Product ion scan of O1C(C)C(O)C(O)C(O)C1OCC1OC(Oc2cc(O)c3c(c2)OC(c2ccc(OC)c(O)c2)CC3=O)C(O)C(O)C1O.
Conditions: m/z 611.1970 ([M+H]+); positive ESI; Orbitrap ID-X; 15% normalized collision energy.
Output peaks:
strong (>30%): 303.0861 [C16H15O6+]
medium (5-30%): 85.0279 [C4H5O2+] 129.0540 [C6H9O3+] 71.0487 [C4H7O+] 147.0646 [C6H11O4+] 345.0964 [C18H17O7+] 281.0654 [C13H13O7+]
weak (<5%): 465.1392 [C22H25O11+] 413.1235 [C22H21O8+] 431.1340 [C22H23O9+] 449.1441 [C22H25O10+]
